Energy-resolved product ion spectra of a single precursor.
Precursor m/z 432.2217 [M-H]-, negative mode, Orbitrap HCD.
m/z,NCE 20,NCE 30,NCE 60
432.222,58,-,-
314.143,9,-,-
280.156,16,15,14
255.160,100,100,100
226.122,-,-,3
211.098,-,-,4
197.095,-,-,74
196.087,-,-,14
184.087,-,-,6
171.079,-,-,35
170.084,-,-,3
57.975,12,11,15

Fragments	255.160 C15H19N4-, 197.095 C12H11N3-, 196.087 C12H10N3-, 171.079 C10H9N3-, 57.975 CNS-
Formula	C25H31N5S
Name	3-[4-METHYL-2-(4-METHYLPIPERAZIN-1-YL)QUINOLIN-6-YL]-1-[2-(3-METHYLPHENYL)ETHYL]THIOUREA
Smiles	Cc1cccc(CCNC(=S)Nc2ccc3nc(N4CCN(C)CC4)cc(C)c3c2)c1
